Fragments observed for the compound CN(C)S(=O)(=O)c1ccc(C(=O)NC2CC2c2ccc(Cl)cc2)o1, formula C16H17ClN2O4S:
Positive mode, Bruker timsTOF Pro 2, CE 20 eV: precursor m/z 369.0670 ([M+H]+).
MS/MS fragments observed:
strong (>30%): 151.031 202.017
medium (5-30%): 110.061 125.016 138.056 219.044 231.044 262.100 369.068
weak (<5%): 116.062 326.061
